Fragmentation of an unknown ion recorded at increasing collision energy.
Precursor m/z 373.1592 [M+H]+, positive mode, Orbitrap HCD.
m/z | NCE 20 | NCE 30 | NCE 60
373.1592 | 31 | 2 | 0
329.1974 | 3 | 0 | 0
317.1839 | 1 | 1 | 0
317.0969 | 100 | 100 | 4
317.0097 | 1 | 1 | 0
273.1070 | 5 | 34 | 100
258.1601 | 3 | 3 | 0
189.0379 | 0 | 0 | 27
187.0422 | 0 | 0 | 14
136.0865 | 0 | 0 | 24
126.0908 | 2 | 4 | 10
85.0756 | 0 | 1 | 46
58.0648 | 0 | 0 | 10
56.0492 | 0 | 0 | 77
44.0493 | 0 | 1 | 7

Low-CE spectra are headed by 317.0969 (C11H12F3N6O2+); high-CE spectra are headed by 273.1070 (C10H12F3N6+).
Which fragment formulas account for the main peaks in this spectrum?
317.0969 C11H12F3N6O2+, 273.1070 C10H12F3N6+, 189.0379 C6H4F3N4+, 126.0908 C7H12NO+, 85.0756 C4H9N2+, 58.0648 C3H8N+, 56.0492 C3H6N+
Give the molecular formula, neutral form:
C15H19F3N6O2
Top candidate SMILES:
FC(F)(F)c1nnc2ccc(N3CCN(C(=O)OC(C)(C)C)CC3)nn12
